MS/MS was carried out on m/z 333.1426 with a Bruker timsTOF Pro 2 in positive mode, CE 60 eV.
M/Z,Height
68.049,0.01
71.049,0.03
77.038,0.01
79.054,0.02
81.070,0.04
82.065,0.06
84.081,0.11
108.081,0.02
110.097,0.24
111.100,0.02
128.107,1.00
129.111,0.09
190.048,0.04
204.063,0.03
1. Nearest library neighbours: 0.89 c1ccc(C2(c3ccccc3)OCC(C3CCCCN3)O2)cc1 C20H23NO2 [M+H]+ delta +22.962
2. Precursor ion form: [M+H]+
3. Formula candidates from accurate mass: C15H19F3N2O3 (+1.6 ppm), C20H25ClS (-3.7 ppm), C14H21FN2O6 (-9.2 ppm); 60 CHNOPSFCl formulas within 10 ppm
4. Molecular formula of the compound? C15H19F3N2O3
5. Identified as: 2-(4-hydroxypiperidin-1-yl)-N-[4-(trifluoromethoxy)phenyl]propanamide
6. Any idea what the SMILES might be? CC(C(=O)Nc1ccc(OC(F)(F)F)cc1)N1CCC(O)CC1
